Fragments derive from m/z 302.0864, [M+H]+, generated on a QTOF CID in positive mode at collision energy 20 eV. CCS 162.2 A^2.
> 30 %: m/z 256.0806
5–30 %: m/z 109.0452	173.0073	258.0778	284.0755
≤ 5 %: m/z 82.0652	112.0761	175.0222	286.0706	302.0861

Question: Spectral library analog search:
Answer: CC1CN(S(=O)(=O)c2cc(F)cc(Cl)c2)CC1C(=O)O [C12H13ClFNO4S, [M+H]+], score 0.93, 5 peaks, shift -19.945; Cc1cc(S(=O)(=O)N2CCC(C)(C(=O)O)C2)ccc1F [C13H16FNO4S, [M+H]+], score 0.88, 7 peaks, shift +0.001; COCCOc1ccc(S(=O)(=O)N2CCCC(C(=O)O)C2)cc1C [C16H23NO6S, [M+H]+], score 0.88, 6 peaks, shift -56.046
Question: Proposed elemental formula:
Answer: C13H16FNO4S
Question: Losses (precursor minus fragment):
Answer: H2O (water) to 284.0755; CH2O2 (formic acid (or H2O + CO)) to 256.0806
Question: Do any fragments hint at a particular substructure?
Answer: 109.0452 = fluorobenzyl
Question: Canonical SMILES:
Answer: Cc1cc(F)cc(S(=O)(=O)N2CC(C)C(C(=O)O)C2)c1
